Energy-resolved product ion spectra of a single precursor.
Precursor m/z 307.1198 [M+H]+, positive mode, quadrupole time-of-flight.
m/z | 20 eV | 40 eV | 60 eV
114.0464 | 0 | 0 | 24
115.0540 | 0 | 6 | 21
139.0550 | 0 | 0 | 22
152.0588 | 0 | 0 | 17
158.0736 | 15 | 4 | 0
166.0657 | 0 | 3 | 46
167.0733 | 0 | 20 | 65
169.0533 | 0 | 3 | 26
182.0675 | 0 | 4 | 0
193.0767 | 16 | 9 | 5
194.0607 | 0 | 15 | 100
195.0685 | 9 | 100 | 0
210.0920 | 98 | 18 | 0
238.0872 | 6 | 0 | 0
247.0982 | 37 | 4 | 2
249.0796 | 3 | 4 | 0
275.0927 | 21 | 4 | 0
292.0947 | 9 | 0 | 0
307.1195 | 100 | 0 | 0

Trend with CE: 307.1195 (C17H15N4O2+) dominant early, 194.0607 (C13H8NO+) dominant late.
FRAGMENTS: 275.0927 C16H11N4O+, 247.0982 C15H11N4+, 210.0920 C14H12NO+, 194.0607 C13H8NO+, 167.0733 C12H9N+, 166.0657 C12H8N+, 139.0550 C11H7+, 115.0540 C9H7+
FORMULA: C17H14N4O2
SMILES: COc1ccc2ccccc2c1-c1cc(Cn2cncn2)on1
NAME: 1-{[3-(2-methoxynaphthalen-1-yl)-1,2-oxazol-5-yl]methyl}-1H-1,2,4-triazole
